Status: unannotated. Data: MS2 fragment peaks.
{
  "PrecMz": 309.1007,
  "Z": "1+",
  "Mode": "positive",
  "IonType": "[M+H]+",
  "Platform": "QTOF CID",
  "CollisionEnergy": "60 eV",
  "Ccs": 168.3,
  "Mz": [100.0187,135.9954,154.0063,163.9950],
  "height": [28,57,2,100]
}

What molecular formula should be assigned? C15H17ClN2O3. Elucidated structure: O(C)CCC1COCCN1C(=O)c1cc(C#N)ccc1Cl.
